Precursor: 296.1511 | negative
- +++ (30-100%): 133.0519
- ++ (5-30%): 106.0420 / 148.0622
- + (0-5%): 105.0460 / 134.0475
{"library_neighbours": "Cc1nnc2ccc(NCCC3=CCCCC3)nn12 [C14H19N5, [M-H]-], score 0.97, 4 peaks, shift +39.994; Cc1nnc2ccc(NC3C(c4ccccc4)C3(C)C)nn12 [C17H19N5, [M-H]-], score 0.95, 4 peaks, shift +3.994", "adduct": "[M-H]-", "formula": "C16H19N5O", "precursor_ion": "C16H18N5O-", "fragments": "148.0622 C6H6N5-; 133.0519 C6H5N4-", "rdbe": "10", "groups": "alcohol; benzene ring", "smiles": "Cc1nnc2ccc(NC(CCCO)c3ccccc3)nn12", "instrument": "Bruker timsTOF Pro 2", "collision_energy": "40 eV", "ccs": "171.9"}
